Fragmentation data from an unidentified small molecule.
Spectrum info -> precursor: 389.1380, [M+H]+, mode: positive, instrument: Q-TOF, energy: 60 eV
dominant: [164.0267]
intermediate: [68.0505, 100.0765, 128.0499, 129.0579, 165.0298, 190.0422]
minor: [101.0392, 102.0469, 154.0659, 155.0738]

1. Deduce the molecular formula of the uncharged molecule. C19H21ClN4O3
2. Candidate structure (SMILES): COC1CC(c2nnc(C)o2)N(C(=O)CCn2ccc3cc(Cl)ccc32)C1
